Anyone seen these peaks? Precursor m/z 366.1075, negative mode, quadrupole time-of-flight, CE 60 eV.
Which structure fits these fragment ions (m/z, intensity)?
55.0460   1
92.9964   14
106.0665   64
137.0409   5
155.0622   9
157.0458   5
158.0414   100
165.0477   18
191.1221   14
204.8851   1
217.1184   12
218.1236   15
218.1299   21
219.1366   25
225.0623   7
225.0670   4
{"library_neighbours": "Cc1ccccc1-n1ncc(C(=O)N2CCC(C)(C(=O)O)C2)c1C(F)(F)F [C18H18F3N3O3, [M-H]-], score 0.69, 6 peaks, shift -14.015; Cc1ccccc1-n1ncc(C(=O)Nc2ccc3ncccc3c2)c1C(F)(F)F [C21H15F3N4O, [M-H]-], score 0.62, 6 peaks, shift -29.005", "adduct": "[M-H]-", "formula": "C17H16F3N3O3", "fragments": "225.0623 C11H8F3N2-", "smiles": "Cc1ccccc1-n1ncc(C(=O)N2CCC(C(=O)O)C2)c1C(F)(F)F", "name": "1-[1-(2-methylphenyl)-5-(trifluoromethyl)-1H-pyrazole-4-carbonyl]pyrrolidine-3-carboxylic acid"}
